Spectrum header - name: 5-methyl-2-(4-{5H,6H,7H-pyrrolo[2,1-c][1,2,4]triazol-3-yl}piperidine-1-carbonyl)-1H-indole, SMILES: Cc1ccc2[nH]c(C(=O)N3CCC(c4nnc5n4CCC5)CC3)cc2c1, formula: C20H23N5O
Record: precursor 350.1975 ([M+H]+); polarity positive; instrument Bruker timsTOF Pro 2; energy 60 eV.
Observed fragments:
M/Z        int        annotation
77.0393    6          C6H5+
82.0660    16         C5H8N+
85.0771    5
103.0552   100
110.0723   45         C5H8N3+
130.0657   55         C9H8N+
136.0878   8          C7H10N3+
148.0876   24         C8H10N3+
149.0953   23
150.1028   8          C8H12N3+
158.0609   71         C10H8NO+
162.1037   9          C9H12N3+
176.1187   58         C10H14N3+
191.1293   14         C10H15N4+
193.1456   82         C10H17N4+
219.1247   9          C11H15N4O+
Collision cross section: 189.2
